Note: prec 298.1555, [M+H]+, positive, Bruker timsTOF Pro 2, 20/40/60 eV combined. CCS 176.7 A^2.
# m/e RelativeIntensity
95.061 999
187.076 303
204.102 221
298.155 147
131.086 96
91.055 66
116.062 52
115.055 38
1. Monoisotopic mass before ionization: 297.1477
2. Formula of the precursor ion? C17H20N3O2+
3. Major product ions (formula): 204.102 C12H14NO2+, 187.076 C12H11O2+, 131.086 C10H11+, 116.062 C9H8+, 115.055 C9H7+, 95.061 C5H7N2+
4. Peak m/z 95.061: C5H7N2+
5. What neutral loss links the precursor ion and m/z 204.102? C5H6N2
6. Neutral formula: C17H19N3O2
7. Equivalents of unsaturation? 10
8. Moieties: amide, benzene ring, furan, imidazole
9. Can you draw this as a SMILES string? Cc1ccc(C)c2c(C)c(C(=O)NC(C)c3ncc[nH]3)oc12
10. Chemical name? N-[(1R)-1-(1H-imidazol-2-yl)ethyl]-3,4,7-trimethyl-1-benzofuran-2-carboxamide
